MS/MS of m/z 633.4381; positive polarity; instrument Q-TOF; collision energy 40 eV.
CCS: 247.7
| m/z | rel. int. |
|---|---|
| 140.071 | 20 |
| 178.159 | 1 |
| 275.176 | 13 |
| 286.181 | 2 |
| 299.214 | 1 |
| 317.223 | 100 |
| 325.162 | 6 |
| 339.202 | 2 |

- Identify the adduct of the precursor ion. [2M+H]+
- Exact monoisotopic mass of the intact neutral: 316.2151
- Formula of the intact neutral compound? C19H28N2O2
- Give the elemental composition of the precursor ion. C38H57N4O4+
- Rings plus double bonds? 7
- Resolved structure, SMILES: CC(C)c1cccc(C(C)C)c1NC(=O)C1CCN(C)C(=O)C1
